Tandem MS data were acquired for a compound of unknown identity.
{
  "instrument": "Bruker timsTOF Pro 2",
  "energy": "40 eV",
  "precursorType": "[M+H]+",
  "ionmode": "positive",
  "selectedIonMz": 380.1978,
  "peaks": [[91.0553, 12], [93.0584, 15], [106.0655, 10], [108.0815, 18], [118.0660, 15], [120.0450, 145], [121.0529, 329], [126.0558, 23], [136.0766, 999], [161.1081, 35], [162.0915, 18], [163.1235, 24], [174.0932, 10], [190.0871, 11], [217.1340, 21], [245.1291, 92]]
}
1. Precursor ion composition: C22H26N3O3+
2. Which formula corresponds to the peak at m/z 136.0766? C8H10NO+
3. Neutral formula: C22H25N3O3
4. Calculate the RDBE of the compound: 12
5. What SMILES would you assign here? COc1ccccc1N1CC(C(=O)N2CCN(c3ccccc3)CC2)CC1=O
6. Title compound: 1-(2-methoxyphenyl)-4-(4-phenylpiperazine-1-carbonyl)pyrrolidin-2-one
